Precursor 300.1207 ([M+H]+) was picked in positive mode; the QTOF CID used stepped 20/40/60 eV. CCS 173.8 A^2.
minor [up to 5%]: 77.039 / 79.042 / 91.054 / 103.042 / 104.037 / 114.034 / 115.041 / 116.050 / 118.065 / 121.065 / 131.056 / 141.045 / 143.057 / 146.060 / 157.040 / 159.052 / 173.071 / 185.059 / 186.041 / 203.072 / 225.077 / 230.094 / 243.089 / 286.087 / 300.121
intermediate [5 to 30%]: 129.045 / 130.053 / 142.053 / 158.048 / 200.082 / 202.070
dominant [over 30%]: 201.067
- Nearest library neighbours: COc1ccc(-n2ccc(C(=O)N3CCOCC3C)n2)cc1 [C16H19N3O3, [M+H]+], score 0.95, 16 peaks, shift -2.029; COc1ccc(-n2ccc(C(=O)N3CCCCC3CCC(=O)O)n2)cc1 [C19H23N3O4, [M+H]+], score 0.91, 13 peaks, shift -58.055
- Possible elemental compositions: C13H13N7O2 (+1.2 ppm), C13H21N3OS2 (+2.7 ppm), C10H19F2N3O3S (+6.4 ppm), C17H17NO4 (-7.8 ppm), C8H19FN5O4P (-8.2 ppm); 33 CHNOPSFCl formulas within 10 ppm
- So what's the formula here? C13H13N7O2
- Product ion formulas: 201.067 C11H9N2O2+, 142.053 C9H6N2+, 130.053 C8H6N2+
- Seeing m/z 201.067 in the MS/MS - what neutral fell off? C2H5N5
- What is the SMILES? c1cc(OC)ccc1-n1ccc(C(=O)NCc2nnn[nH]2)n1
